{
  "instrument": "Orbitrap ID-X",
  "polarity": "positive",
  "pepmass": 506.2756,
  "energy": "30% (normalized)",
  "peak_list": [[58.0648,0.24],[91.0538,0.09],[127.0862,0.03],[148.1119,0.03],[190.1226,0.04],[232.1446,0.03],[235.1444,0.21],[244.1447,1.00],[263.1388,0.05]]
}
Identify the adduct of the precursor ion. [M+H]+. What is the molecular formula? C28H35N5O4. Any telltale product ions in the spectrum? 91.0538 = benzyl/tropylium. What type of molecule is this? Amino acids, peptides, and analogues. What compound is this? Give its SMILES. C(COCc1ccccc1)(NC(=O)C(C)(C)N)C(=O)N1CCC2=NN(C)C(=O)C2(Cc2ccccc2)C1. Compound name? Capromorelin.
